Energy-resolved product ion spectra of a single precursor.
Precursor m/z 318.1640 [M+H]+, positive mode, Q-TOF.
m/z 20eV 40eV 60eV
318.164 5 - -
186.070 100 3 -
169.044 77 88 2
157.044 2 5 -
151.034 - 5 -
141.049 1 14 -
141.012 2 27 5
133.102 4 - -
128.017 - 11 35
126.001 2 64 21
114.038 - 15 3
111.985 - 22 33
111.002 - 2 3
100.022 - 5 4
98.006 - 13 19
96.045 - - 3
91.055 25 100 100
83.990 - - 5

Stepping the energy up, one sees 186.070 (C7H12N3OS+) lose its lead to 91.055 (C7H7+).
fragments: 186.070 C7H12N3OS+, 169.044 C7H9N2OS+, 141.049 C6H9N2S+, 141.012 C5H5N2OS+, 128.017 C5H6NOS+, 126.001 C5H4NOS+, 111.985 C4H2NOS+, 98.006 C4H4NS+
formula: C17H23N3OS
smiles: CCC(Cc1ccccc1)N(CC)C(=O)c1csc(CN)n1
